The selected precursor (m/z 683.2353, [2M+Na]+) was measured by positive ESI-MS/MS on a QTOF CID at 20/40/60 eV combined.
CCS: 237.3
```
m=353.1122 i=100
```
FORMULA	C18H14N6O
